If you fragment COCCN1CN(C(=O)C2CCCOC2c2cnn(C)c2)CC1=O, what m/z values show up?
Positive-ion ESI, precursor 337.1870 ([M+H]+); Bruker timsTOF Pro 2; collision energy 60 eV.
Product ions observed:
**> 30 %** 95.061 [C5H7N2+], 133.076 [C8H9N2+], 109.040 [C5H5N2O+]
**5–30 %** 121.077 [C7H9N2+], 119.061 [C7H7N2+], 94.066 [C6H8N+], 93.058 [C6H7N+], 106.066 [C7H8N+], 107.073 [C7H9N+], 80.050 [C5H6N+], 88.076 [C4H10NO+], 109.077 [C6H9N2+], 105.045 [C6H5N2+], 147.092 [C9H11N2+], 108.081 [C7H10N+], 83.061 [C4H7N2+]
Collision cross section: 168.8
